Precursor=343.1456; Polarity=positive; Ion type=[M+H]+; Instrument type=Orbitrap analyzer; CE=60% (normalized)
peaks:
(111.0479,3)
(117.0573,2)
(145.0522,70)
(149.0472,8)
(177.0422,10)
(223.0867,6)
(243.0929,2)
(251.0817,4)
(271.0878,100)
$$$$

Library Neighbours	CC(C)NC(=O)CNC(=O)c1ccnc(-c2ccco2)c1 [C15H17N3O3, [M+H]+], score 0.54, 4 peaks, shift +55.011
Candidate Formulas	C10H21F2N6O3P (+0.7 ppm), C19H19FN2O3 (+1.0 ppm), C12H27N2O5PS (+1.4 ppm); 34 CHNOPSFCl formulas within 5 ppm
Formula	C19H19FN2O3
Fragments	271.0878 C15H12FN2O2+, 251.0817 C15H11N2O2+, 223.0867 C14H11N2O+, 145.0522 C9H7NO+, 111.0479 C6H6FN+
Smiles	CC(C)(O)COc1ccc2c(Oc3ccc(N)cc3F)ccnc2c1
